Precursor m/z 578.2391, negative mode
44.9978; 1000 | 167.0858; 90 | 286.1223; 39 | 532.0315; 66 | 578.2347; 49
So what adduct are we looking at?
[M+HCOO]-
Formulas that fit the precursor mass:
C30H30F3N5O (+1.2 ppm), C24H32FN7O6 (+2.0 ppm), C20H38ClF2N5O7 (-3.5 ppm), C19H41ClFN7O3S2 (+4.5 ppm); 139 CHNOPSFCl formulas within 5 ppm
Which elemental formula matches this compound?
C30H30F3N5O
Functional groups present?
amide; secondary amine; aniline nitrogen; benzene ring; piperazine; pyrazole; trifluoromethyl
Molecular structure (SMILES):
CNC(=O)CCc1cc(-c2ccc(-c3ccc(C(F)(F)F)cc3)cc2)nn1-c1ccc(N2CCNCC2)cc1
Title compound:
ILK-IN-2
Instrument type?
Orbitrap ID-X
Collision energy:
stepped or merged NCE 15/20/60
